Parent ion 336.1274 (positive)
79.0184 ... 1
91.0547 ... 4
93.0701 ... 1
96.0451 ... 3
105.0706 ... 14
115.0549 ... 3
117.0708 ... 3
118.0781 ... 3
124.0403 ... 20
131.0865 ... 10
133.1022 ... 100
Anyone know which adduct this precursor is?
[M+H]+
Molecule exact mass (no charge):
335.1191
Formula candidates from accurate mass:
C17H21NO4S (+3.0 ppm), C13H21NO9 (-4.5 ppm), C15H24ClFNO2P (-4.8 ppm); 60 CHNOPSFCl formulas within 10 ppm
Anyone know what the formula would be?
C17H21NO4S
Annotate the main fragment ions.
133.1022 C10H13+, 131.0865 C10H11+, 124.0403 C6H6NO2+, 105.0706 C8H9+, 91.0547 C7H7+
Please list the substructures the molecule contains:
amide, sulfone, benzene ring, furan
Structure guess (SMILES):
Cc1cc(C)cc(C(C)NC(=O)c2ccc(CS(C)(=O)=O)o2)c1
MS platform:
Bruker timsTOF Pro 2
Energy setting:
40 eV
Collision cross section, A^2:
182.4
